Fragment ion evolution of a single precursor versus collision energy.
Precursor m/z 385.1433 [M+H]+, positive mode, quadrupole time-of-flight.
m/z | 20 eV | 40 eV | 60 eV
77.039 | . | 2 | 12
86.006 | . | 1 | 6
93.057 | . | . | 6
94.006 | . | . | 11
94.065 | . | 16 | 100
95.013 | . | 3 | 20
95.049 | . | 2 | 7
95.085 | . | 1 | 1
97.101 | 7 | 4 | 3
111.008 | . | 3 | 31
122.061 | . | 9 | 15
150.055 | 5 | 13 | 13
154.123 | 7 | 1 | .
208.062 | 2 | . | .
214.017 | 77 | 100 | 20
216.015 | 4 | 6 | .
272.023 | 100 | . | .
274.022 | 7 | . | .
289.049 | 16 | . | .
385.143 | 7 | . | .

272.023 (C10H10NO6S+) is most intense at low collision energy but is overtaken by 94.065 (C6H8N+) at high collision energy.
1. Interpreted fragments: 289.049 C10H13N2O6S+; 272.023 C10H10NO6S+; 214.017 C8H8NO4S+; 150.055 C8H8NO2+; 122.061 C7H8NO+; 111.008 C5H3O3+; 95.013 C5H3O2+; 94.065 C6H8N+
2. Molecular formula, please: C17H24N2O6S
3. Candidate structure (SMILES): O=C(COC(=O)c1ccc(S(=O)(=O)NC2CC2)o1)NC1CCCCCC1
